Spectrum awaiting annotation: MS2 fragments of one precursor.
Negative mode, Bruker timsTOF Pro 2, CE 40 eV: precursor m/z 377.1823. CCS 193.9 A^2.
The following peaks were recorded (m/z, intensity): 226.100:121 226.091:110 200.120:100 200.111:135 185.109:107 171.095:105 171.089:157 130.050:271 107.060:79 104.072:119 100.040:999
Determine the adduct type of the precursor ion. [M+HCOO]-. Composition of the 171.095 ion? C11H11N2-. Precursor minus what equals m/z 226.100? C5H13NO4. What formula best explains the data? C17H24N4O3. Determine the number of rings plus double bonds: 8. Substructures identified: alcohol; aniline nitrogen; urea; benzene ring; pyridine. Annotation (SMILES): CN(C)c1cc(CNC(=O)NC(C)(CO)CO)c2ccccc2n1.
